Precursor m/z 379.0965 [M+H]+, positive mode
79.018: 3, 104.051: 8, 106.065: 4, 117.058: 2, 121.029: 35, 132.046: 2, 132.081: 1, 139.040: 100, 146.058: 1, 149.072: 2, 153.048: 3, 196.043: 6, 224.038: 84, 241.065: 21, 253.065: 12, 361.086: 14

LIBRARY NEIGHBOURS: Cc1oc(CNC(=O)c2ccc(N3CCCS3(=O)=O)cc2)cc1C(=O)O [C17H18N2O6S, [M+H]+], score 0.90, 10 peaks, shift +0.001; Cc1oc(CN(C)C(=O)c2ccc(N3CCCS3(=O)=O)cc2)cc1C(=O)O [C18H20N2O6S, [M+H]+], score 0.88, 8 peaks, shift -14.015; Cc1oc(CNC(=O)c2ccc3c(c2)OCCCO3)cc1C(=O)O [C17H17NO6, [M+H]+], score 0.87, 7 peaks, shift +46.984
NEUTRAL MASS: 378.0886
FORMULA: C17H18N2O6S
PRECURSOR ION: C17H19N2O6S+
GROUPS: carboxylic acid, amide, aniline nitrogen, sulfonamide, benzene ring, furan
SMILES: O=C(O)c1cc(CNC(=O)c2cccc(N3CCCS3(=O)=O)c2)oc1C
INSTRUMENT: Bruker timsTOF Pro 2
COLLISION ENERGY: 20/40/60 eV combined
CCS: 189.4
